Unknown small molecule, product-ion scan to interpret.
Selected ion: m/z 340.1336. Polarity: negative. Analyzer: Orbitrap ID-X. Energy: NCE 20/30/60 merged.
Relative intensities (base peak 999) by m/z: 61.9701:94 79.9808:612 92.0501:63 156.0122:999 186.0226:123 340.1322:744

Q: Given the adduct [M-H]-, what is the neutral mass? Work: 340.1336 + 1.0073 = 341.1409 Da.
Filtering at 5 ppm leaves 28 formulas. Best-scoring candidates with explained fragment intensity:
C15H23N3O4S -0.1 ppm, 100%
C10H24ClN7O2S +2.4 ppm, 100%
C12H24FN3O5S -3.5 ppm, 100%
C13H28NO5PS -5.0 ppm, 100%
Coverage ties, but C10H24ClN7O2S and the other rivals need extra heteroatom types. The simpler C15H23N3O4S is right (-0.1 ppm; RDBE 6).
Consistent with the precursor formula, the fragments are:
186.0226 C7H8NO3S-, loss of C8H14N2O
156.0122 C6H6NO2S-, loss of C9H16N2O2
92.0501 C6H6N-, loss of C9H16N2O4S
79.9808 H2NO2S-, loss of C15H20N2O2
61.9701 NOS-, loss of C15H22N2O3
Chemotaxonomic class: Benzenesulfonamides
Pretty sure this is Levosulpiride, C15H23N3O4S, SMILES CCN1CCCC1CNC(=O)c1cc(S(N)(=O)=O)ccc1OC.
